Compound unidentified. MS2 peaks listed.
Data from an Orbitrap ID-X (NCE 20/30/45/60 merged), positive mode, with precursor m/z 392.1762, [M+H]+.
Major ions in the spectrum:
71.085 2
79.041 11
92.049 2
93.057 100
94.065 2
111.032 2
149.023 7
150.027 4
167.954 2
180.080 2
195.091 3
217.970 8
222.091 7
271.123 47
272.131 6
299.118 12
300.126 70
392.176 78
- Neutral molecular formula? C26H21N3O
- Enter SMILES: O=C1N(c2ccccc2)c2ccccc2C1(Cc1ccncc1)Cc1ccncc1
- Give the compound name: Linopirdine
